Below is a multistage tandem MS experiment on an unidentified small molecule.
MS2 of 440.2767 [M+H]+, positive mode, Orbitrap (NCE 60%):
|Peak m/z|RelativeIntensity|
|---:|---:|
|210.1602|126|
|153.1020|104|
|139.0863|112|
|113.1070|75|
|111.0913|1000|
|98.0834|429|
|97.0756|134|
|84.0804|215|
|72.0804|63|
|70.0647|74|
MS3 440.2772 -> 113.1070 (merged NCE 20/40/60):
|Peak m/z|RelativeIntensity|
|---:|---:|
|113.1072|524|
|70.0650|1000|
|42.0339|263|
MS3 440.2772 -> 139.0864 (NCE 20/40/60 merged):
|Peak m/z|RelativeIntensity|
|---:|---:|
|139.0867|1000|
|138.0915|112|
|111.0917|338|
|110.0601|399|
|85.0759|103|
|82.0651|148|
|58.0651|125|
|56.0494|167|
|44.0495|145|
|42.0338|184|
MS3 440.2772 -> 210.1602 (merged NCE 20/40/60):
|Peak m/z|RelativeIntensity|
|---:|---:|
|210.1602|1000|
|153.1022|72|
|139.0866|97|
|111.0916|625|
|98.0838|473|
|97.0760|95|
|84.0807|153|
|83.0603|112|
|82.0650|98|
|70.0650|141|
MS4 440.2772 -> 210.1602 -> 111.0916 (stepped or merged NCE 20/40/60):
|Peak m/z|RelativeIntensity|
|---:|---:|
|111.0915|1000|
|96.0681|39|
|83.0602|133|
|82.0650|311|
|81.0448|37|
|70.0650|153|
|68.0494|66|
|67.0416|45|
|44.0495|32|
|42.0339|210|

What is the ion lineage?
C23H34N7O2+ -(C17H21N5O2)-> C6H13N2+
C23H34N7O2+ -(C16H23N5O)-> C7H11N2O+
C23H34N7O2+ -(C12H14N4O)-> C11H20N3O+ -(C5H9NO)-> C6H11N2+
Question: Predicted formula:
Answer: C23H33N7O2
Question: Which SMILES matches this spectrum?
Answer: O=C(CN1CCN(Cc2nc(-c3ccc(N4CCCCC4)nc3)no2)CC1)N1CCCC1
